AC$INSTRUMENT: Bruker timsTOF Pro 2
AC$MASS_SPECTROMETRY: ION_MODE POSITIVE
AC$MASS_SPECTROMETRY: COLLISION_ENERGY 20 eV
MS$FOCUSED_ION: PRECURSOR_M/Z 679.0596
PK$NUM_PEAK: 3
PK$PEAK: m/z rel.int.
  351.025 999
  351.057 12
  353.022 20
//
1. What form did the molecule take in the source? [2M+Na]+
2. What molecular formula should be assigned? C13H13FN2O3S2
3. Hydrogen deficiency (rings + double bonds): 8
